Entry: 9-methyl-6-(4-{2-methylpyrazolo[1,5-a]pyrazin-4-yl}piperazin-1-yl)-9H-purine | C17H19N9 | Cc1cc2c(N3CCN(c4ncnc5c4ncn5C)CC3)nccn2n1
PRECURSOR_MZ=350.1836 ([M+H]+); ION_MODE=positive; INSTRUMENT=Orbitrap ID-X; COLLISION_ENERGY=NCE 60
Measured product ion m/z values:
**+++ (30-100%)** 175.0979; 176.0930
**++ (5-30%)** 44.0493; 134.0711; 147.0663; 149.0820; 201.1135; 202.1088
**+ (0-5%)** 107.0601; 120.0554; 133.0507; 135.0663
